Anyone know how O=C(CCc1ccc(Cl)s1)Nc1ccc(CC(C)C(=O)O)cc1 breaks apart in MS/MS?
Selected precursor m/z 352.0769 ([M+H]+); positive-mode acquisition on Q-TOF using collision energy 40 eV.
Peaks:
(106.066,100%)
(111.026,4%)
(130.972,50%)
(132.081,4%)
(134.097,29%)
(180.103,5%)
